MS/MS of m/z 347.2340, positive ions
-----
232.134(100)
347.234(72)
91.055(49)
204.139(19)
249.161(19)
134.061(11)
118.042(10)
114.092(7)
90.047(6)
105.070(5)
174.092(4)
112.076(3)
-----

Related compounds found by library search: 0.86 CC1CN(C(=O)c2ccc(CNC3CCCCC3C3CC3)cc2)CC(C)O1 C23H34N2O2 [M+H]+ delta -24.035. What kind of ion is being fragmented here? [M+H]+. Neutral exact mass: 346.2256. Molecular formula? C20H30N2O3. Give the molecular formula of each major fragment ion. 232.134 C14H18NO2+, 204.139 C13H18NO+, 91.055 C7H7+. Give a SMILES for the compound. N1(C(=O)c2ccc(CNC3CCOCC3C)cc2)CC(C)OC(C)C1. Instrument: Bruker timsTOF Pro 2. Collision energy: stepped 20/40/60 eV. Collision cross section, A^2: 200.0.
